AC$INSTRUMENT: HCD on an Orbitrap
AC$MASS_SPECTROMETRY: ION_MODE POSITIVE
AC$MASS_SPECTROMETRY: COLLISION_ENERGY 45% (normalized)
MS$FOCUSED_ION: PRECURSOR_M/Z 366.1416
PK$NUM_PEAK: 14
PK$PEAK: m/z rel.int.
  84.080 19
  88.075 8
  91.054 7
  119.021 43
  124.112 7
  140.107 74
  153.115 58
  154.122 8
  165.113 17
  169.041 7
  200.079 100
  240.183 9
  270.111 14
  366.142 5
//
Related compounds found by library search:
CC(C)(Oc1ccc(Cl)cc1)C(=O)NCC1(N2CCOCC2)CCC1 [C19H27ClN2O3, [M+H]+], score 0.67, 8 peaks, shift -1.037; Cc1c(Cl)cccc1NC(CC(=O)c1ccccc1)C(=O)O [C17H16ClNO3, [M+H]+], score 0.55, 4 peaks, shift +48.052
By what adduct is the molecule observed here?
[M+Na]+
Neutral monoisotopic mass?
343.1532
Possible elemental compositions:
C15H25ClF3NO2 (-0.6 ppm), C19H22FN3S (+1.6 ppm), C18H21N3O4 (-2.4 ppm), C10H23ClFN7O3 (-3.2 ppm), C16H20F3N3O2 (+4.7 ppm); 24 CHNOPSFCl formulas within 5 ppm
Give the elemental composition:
C18H21N3O4
Fingerprint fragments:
84.080 = tetrahydropyridinium (piperidine type)
Rings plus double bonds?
10
Candidate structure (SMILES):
COc1ccccc1OCC(=O)N1CCCC(Oc2ncccn2)C1
